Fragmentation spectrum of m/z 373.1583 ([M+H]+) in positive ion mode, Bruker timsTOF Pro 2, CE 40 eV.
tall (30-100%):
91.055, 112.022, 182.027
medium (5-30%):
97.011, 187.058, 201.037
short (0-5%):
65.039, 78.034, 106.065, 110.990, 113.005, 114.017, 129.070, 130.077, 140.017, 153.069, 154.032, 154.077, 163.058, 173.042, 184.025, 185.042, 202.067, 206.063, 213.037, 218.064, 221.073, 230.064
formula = C20H24N2O3S
smiles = CC(=O)NCc1ccc(C(=O)N(Cc2ccccc2)CC2(CO)CC2)s1
name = N-benzyl-5-(acetamidomethyl)-N-{[1-(hydroxymethyl)cyclopropyl]methyl}thiophene-2-carboxamide
